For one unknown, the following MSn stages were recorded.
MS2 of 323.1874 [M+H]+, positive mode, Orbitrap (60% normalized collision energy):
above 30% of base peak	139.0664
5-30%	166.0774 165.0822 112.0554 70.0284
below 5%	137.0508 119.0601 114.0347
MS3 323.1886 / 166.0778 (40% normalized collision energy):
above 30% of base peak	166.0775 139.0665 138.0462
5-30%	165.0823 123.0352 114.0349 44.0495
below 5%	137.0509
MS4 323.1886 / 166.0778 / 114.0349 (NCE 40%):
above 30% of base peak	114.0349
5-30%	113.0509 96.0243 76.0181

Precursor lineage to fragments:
C16H24FN4O2+, minus C8H15NO2 gives C8H9FN3+
1. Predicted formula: C16H23FN4O2
2. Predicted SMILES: CC1(CNC(=O)N2CCN(c3ncccc3F)CC2)CCOC1
